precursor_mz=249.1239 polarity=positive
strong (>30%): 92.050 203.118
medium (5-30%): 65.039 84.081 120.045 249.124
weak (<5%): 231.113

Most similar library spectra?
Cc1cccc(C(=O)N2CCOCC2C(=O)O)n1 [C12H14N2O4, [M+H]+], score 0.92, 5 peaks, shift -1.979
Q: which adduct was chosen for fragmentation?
[M+H]+
What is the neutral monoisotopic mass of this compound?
248.1161
Based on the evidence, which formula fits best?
C13H16N2O3
Do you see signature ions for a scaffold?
84.081 = tetrahydropyridinium (piperidine type)
Please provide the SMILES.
Cc1cccc(C(=O)N2CCCCC2C(=O)O)n1
MS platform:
Bruker timsTOF Pro 2
Collision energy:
stepped 20/40/60 eV
Collision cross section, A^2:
154.2
